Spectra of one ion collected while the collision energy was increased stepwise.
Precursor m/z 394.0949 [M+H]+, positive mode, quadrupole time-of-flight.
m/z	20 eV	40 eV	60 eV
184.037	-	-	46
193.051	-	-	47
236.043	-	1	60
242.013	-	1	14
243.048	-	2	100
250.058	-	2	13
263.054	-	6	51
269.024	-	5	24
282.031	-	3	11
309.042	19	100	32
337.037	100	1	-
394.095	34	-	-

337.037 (C14H8F3N4OS+) rules the low-energy spectrum, and 243.048 (C12H5F2N4+) rules the high-energy one.
FRAGMENTS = 337.037 C14H8F3N4OS+; 309.042 C13H8F3N4S+; 263.054 C12H6F3N4+; 243.048 C12H5F2N4+; 193.051 C11H5N4+
FORMULA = C17H14F3N5OS
SMILES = C=CCNC(=O)CSc1nc(C(F)(F)F)nc2c1cnn2-c1ccccc1
